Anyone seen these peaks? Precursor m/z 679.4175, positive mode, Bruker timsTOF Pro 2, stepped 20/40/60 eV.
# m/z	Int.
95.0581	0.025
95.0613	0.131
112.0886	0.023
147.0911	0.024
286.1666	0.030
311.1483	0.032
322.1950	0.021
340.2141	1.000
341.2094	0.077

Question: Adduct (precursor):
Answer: [2M+H]+
Question: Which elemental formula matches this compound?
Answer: C19H25N5O
Question: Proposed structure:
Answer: Cn1cnc(CNC(=O)C2C3CCC2(c2ccnn2C2CCC2)C3)c1
